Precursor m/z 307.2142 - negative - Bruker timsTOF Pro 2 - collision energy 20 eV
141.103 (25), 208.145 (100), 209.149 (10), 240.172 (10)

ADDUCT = [M-H]-
CANDIDATE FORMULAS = C16H28N4O2 (+0.8 ppm), C9H28N10S (-1.4 ppm), C14H33N2O3P (-4.6 ppm), C15H32O6 (+5.2 ppm), C16H33FO2S (+9.6 ppm); 11 CHNOPSFCl formulas within 10 ppm
FORMULA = C16H28N4O2
FRAGMENTS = 240.172 C12H22N3O2-; 208.145 C11H18N3O-; 141.103 C7H13N2O-
SMILES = CC(C)CNC(=O)N1CCCC(CC(=O)NCC(C)C#N)C1
